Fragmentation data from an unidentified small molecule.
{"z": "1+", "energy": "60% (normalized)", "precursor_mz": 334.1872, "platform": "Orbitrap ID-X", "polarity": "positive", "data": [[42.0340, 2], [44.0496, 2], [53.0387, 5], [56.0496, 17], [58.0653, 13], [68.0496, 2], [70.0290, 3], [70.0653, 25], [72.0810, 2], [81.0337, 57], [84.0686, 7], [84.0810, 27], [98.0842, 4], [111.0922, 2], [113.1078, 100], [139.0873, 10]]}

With [M+H]+ as the ion type, we get M = 334.1872 - 1.0073 = 333.1799.
13 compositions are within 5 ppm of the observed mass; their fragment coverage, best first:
C16H23N5O3 -0.5 ppm, 100%
C11H24ClN9O +2.1 ppm, 100%
C10H24N9O2P +2.6 ppm, 100%
C13H24FN5O4 -3.9 ppm, 100%
C14H25F2N5S +0.2 ppm, 75%
Parsimony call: C16H23N5O3 (-0.5 ppm, RDBE 8) beats C11H24ClN9O, which covers the fragments equally but needs more heteroatom kinds.
What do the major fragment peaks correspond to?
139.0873 C7H11N2O+, loss of C9H13N3O2
113.1078 C6H13N2+, loss of C10H11N3O3
84.0810 C5H10N+, loss of C11H14N4O3
84.0686 C4H8N2+, loss of C12H16N3O3
81.0337 C5H5O+, loss of C11H19N5O2
70.0653 C4H8N+, loss of C12H16N4O3
58.0653 C3H8N+, loss of C13H16N4O3
56.0496 C3H6N+, loss of C13H18N4O3
53.0387 C4H5+, loss of C12H19N5O3
Give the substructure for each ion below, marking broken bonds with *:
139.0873 *C(=O)N1CCN(C(*)C)CC1
113.1078 *C(C)N1CCN(*)CC1
84.0686 *N1CCN(*)CC1
81.0337 *Cc1ccco1
In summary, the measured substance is CCc1noc(C(C)N2CCN(C(=O)NCc3ccco3)CC2)n1, of composition C16H23N5O3.
